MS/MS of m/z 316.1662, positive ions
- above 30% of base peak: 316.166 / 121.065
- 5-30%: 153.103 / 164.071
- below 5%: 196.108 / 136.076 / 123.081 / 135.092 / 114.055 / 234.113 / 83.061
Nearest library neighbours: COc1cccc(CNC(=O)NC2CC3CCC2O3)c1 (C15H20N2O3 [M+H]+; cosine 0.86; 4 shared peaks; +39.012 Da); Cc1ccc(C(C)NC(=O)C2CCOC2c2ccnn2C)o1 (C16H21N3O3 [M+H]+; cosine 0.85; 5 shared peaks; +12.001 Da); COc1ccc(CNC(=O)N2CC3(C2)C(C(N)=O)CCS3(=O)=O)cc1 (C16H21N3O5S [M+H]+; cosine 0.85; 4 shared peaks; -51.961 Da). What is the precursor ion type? [M+H]+. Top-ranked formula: C17H21N3O3. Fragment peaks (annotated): 196.108 C9H14N3O2+, 164.071 C9H10NO2+, 153.103 C8H13N2O+, 121.065 C8H9O+. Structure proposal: Cn1cc(C2OCCC2C(=O)NC2CCCc3occc32)cn1. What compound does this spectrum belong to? (2S,3S)-2-(1-methyl-1H-pyrazol-4-yl)-N-(4,5,6,7-tetrahydro-1-benzofuran-4-yl)oxolane-3-carboxamide. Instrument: Bruker timsTOF Pro 2. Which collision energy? 20 eV. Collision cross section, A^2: 182.8.
